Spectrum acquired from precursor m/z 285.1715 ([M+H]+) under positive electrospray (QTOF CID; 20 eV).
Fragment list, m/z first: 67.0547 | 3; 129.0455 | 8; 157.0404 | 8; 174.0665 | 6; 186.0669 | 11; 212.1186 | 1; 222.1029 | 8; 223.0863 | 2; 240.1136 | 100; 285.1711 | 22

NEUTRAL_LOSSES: C2H7N (dimethylamine or ethylamine) to 240.1136
MolecularFormula: C16H20N4O
Total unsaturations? 9
Propose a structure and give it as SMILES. CN(C)C(CNC(=O)c1cnc2ccccc2n1)C1CC1
